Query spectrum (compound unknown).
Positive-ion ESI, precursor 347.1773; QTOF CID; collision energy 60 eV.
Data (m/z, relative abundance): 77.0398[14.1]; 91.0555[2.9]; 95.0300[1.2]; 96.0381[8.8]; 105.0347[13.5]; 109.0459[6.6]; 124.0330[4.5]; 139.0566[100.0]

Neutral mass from [M+H]+: 347.1773 - 1.0073 = 346.1700 Da.
Mass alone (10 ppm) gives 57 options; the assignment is C19H23FN2O3, error +2.2 ppm, RDBE 9.
Top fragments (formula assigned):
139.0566 C8H8FO+, loss of C11H16N2O2
124.0330 C7H5FO+, loss of C12H19N2O2
109.0459 C7H6F+, loss of C12H18N2O3; fluorobenzyl
96.0381 C6H5F+, loss of C13H19N2O3
Fragment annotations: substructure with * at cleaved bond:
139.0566 *Cc1ccc(OC)c(F)c1
124.0330 *c1ccc(OC)c(F)c1
109.0459 *Cc1ccc(*)c(F)c1
96.0381 *c1ccc(*)c(F)c1
So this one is N-{1-[(3-fluoro-4-methoxyphenyl)methyl]piperidin-4-yl}-3-methylfuran-2-carboxamide, C19H23FN2O3, with SMILES COc1ccc(CN2CCC(NC(=O)c3occc3C)CC2)cc1F.
